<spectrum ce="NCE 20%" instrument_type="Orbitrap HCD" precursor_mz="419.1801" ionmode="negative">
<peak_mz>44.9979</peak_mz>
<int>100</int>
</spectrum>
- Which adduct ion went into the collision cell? [M+HCOO]-
- Uncharged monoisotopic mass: 374.1817
- Which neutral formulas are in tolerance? C18H25F3N2O3 (+0.5 ppm), C24H26N2S (+0.6 ppm), C16H27F5N2S (+1.0 ppm), C22H28FO2P (+2.1 ppm); 36 CHNOPSFCl formulas within 5 ppm
- Deduce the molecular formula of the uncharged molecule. C18H25F3N2O3
- Propose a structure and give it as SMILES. CC(O)CN1CCN(C(=O)C(C)(O)c2ccccc2C(F)(F)F)CC1C
